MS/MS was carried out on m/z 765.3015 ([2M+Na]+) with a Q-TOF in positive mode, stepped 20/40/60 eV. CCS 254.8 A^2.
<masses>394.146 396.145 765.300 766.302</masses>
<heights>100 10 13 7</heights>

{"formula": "C21H25NO3S", "fragments": "394.146 C21H25NNaO3S+"}
